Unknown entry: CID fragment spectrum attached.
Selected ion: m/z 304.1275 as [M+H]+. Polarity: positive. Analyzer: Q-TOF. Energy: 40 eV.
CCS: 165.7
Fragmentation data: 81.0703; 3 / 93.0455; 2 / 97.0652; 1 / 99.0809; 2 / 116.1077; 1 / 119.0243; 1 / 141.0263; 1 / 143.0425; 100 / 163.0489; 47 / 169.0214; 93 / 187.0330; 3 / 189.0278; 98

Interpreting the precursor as [M+H]+ gives M = 304.1275 - 1.0073, i.e. 303.1202 Da.
Taking C13H16F3N3O2 from the 32 candidates at 10 ppm (+2.5 ppm error, RDBE 6).
Product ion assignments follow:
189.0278 C7H4F3N2O+, loss of C6H13NO
163.0489 C6H6F3N2+, loss of C7H11NO2
Fragmentation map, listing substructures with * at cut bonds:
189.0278 *C(=O)Nc1ccc(C(F)(F)F)nc1
163.0489 *Nc1ccc(C(F)(F)F)nc1
The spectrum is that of 3-[(3-methyloxolan-3-yl)methyl]-1-[6-(trifluoromethyl)pyridin-3-yl]urea, C13H16F3N3O2, SMILES FC(F)(F)c1ccc(NC(=O)NCC2(C)CCOC2)cn1.
Be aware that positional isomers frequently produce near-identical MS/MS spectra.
